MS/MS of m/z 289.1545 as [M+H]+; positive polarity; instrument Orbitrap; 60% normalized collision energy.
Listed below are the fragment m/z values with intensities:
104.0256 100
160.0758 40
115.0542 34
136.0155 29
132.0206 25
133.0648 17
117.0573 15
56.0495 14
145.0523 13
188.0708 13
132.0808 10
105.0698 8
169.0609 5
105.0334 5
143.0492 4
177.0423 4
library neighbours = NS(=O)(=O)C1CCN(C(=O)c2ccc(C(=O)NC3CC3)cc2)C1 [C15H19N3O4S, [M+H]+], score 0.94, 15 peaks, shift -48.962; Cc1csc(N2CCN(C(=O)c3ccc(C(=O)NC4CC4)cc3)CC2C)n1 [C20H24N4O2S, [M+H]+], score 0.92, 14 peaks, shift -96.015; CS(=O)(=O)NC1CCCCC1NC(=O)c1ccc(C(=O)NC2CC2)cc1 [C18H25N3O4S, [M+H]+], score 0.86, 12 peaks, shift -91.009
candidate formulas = C16H20N2O3 (-0.6 ppm), C8H22ClFN6O2 (-1.6 ppm), C12H24F3O2P (+2.2 ppm), C10H21N6O2P (+3.0 ppm), C13H21FN2O4 (-4.6 ppm); 13 CHNOPSFCl formulas within 5 ppm
formula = C16H20N2O3
diagnostic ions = 105.0334 = benzoyl
smiles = COC1CCN(C(=O)c2ccc(C(=O)NC3CC3)cc2)C1
